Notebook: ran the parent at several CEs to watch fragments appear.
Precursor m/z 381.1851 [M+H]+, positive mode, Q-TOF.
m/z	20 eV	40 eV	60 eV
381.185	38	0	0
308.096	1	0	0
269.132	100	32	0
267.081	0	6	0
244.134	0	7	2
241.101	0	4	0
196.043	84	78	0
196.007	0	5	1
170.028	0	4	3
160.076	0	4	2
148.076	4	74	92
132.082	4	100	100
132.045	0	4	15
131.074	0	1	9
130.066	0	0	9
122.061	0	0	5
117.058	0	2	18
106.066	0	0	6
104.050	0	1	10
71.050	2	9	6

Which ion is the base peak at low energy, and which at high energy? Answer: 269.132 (C13H21N2O2S+) and 132.082 (C9H10N+), respectively.
Question: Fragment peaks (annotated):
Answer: 269.132 C13H21N2O2S+, 196.043 C9H10NO2S+, 148.076 C9H10NO+, 132.082 C9H10N+, 104.050 C7H6N+
Question: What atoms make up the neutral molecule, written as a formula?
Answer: C19H28N2O4S
Question: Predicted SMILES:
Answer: CCN(CC)S(=O)(=O)c1ccc2c(c1)CCCN2C(=O)CC1CCCO1
Question: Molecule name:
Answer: N,N-diethyl-1-[2-(oxolan-2-yl)acetyl]-1,2,3,4-tetrahydroquinoline-6-sulfonamide
